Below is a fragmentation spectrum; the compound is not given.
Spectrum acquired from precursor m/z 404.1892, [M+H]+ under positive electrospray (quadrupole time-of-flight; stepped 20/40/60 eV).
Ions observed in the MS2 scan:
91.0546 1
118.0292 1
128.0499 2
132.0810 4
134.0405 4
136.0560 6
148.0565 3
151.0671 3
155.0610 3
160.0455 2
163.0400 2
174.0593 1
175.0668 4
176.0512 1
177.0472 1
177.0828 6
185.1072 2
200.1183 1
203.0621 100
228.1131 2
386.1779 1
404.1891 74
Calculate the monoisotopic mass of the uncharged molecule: 403.1808
Deduce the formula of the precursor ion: C23H23FN5O+
What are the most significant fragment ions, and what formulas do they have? 203.0621 C11H8FN2O+; 177.0828 C10H10FN2+; 175.0668 C10H8FN2+
Q: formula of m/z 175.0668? C10H8FN2+
Formula: C23H22FN5O
Hydrogen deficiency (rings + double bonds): 15
Structural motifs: amide, benzene ring, pyrazole, aryl fluoride
What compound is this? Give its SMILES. Cc1ccc(-n2nc(C)c(NC(=O)c3cnn(-c4ccccc4F)c3C)c2C)cc1
